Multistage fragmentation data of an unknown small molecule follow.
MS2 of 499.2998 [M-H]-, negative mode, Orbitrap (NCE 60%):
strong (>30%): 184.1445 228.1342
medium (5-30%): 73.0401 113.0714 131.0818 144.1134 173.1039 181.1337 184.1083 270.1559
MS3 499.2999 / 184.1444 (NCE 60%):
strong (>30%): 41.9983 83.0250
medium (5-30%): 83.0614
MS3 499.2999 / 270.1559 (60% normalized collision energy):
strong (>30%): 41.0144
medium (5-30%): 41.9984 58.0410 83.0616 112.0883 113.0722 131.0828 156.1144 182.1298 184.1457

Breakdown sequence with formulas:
C21H39N8O6-, minus C12H21N5O5 gives C9H18N3O-
C21H39N8O6-, minus C10H19N3O3 gives C11H20N5O3-
Empirical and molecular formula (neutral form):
C21H40N8O6
Which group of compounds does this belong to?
Polypeptides
Predicted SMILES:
CC(O)C(N)C(=O)NC(CCCCN)C(=O)N1CCCC1C(=O)NC(CCCN=C(N)N)C(=O)O
What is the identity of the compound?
Tuftsin
